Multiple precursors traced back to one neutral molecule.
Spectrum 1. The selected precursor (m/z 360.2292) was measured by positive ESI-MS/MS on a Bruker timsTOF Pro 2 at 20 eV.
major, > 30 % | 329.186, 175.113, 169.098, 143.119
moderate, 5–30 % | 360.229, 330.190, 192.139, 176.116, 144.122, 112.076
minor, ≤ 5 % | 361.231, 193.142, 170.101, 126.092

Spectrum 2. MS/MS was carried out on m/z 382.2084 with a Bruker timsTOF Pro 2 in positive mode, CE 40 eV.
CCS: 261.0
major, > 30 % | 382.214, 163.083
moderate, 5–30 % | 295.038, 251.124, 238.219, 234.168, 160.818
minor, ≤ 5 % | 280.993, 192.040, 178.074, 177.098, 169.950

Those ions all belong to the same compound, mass 359.2219 from 360.2292 as [M+H]+; 359.2192 from 382.2084 as [M+Na]+.
{"formula": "C20H29N3O3", "fragments": "from the [M+Na]+ precursor, 163.083 C7H12N2NaO+", "smiles": "C1(NC(=O)NCC2CCCc3cc(OC)ccc32)CCCC1C(=O)NC", "name": "2-({[(6-methoxy-1,2,3,4-tetrahydronaphthalen-1-yl)methyl]carbamoyl}amino)-N-methylcyclopentane-1-carboxamide"}
